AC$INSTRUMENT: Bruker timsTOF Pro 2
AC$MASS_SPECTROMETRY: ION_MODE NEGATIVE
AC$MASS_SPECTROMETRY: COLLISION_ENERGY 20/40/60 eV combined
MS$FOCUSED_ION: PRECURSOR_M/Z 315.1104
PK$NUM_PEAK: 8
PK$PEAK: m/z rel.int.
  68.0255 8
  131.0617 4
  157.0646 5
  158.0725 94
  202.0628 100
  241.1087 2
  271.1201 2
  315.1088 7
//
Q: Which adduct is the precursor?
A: [M-H]-
Q: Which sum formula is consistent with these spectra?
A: C15H16N4O4
Q: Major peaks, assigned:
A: 158.0725 C9H8N3-; 68.0255 C2H2N3-
Q: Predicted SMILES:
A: Cc1cc(C(=O)N2CCOCC2C(=O)O)ccc1-n1cncn1
Q: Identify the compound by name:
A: 4-[3-methyl-4-(1H-1,2,4-triazol-1-yl)benzoyl]morpholine-3-carboxylic acid
